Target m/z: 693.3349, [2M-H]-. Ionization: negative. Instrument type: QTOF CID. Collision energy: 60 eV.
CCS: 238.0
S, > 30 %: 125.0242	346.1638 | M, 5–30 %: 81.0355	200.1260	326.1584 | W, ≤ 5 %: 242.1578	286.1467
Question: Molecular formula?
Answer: C17H24F3NO3
Question: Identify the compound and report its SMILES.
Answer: O=C(CC1(C(=O)O)CC1)N1CC(C2CCCCC2)CC1C(F)(F)F
Question: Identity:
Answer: 1-{2-[(2S,4S)-4-cyclohexyl-2-(trifluoromethyl)pyrrolidin-1-yl]-2-oxoethyl}cyclopropane-1-carboxylic acid
